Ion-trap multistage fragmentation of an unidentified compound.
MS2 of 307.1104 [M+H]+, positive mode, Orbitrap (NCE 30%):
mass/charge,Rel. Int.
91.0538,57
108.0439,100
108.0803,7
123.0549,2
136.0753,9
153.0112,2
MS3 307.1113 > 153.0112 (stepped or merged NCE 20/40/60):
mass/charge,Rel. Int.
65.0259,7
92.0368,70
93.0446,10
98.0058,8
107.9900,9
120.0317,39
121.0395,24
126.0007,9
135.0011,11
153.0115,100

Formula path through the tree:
C15H19N2O3S+ -(C9H14O2)-> C6H5N2OS+
Q: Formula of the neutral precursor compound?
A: C15H18N2O3S
Q: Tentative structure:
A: CCOc1ncccc1CNS(=O)(=O)Cc1ccccc1
Q: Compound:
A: N-[(2-ETHOXYPYRIDIN-3-YL)METHYL]-1-PHENYLMETHANESULFONAMIDE
